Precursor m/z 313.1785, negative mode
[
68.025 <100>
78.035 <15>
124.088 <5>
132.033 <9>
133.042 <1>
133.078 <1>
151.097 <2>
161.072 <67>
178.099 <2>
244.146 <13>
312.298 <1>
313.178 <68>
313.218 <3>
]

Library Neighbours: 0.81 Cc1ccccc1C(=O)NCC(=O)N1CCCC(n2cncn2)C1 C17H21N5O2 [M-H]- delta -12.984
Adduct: [M-H]-
Candidate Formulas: C16H22N6O (+0.9 ppm), C15H27ClN4O (-5.0 ppm), C9H27N6O4P (+8.4 ppm), C16H27FN2OS (+9.4 ppm); 23 CHNOPSFCl formulas within 10 ppm
Formula: C16H22N6O
Fragments: 244.146 C14H18N3O-; 161.072 C9H9N2O-; 132.033 C5H2N5-; 78.035 C5H4N-; 68.025 C2H2N3-
Smiles: CCC(NC(=O)N1CCCC(n2cncn2)C1)c1ccncc1
Name: N-[1-(pyridin-4-yl)propyl]-3-(1H-1,2,4-triazol-1-yl)piperidine-1-carboxamide
Instrument: Bruker timsTOF Pro 2
Collision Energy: stepped 20/40/60 eV
Ccs: 186.5
